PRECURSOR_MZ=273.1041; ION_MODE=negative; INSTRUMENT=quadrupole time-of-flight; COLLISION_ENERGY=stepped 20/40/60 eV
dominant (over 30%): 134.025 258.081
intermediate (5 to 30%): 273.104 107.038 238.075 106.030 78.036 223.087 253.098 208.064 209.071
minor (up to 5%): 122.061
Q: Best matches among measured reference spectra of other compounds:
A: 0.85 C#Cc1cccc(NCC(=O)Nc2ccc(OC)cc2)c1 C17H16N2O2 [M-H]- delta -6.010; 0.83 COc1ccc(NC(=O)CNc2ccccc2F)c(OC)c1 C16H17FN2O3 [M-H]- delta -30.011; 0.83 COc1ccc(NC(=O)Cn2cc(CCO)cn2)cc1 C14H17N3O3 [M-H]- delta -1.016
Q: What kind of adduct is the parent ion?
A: [M-H]-
Q: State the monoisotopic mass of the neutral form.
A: 274.1118
Q: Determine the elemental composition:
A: C15H15FN2O2
Q: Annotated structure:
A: COc1ccc(NC(=O)CNc2ccccc2F)cc1
Q: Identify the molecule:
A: 2-[(2-fluorophenyl)amino]-N-(4-methoxyphenyl)acetamide
